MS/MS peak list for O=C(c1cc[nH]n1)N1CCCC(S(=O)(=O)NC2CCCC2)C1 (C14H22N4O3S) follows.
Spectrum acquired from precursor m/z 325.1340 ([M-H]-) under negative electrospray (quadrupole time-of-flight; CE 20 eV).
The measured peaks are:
110.0360: 28 <C4H4N3O->
148.0437: 42 <C5H10NO2S->
176.0831: 22 <C9H10N3O->
178.0984: 4 <C9H12N3O->
214.0905: 9 <C10H16NO2S->
240.0444: 9 <C9H10N3O3S->
325.1343: 100 <C14H21N4O3S->
